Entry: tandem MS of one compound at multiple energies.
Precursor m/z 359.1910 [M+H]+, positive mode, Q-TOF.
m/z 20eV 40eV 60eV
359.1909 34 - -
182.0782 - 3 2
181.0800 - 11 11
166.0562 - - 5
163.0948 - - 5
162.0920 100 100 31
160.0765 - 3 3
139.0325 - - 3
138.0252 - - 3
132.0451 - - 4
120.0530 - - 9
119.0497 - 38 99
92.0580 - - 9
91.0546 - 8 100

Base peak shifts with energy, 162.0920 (C10H12NO+) first, then 91.0546 (C7H7+) at the top of the ramp.
FRAGMENTS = 181.0800 C9H13N2S+; 162.0920 C10H12NO+; 119.0497 C8H7O+; 91.0546 C7H7+
FORMULA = C19H26N4OS
SMILES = CCc1cnc(N2CCN(C(=O)c3ccccc3CN(C)C)CC2)s1
